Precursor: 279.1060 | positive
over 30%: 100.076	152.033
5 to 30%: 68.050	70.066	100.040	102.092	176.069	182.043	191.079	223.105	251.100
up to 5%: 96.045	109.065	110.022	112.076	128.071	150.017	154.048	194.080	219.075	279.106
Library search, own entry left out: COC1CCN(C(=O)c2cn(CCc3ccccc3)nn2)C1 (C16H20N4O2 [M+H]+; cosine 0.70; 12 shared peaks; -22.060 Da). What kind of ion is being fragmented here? [M+H]+. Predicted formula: C10H13F3N4O2. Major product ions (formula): 102.092 C5H12NO+; 100.076 C5H10NO+; 100.040 C4H6NO2+; 70.066 C4H8N+; 68.050 C4H6N+. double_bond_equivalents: 5. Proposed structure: COC1CCN(C(=O)c2cn(CC(F)(F)F)nn2)C1. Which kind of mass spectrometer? Bruker timsTOF Pro 2. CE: 20 eV. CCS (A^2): 155.3.
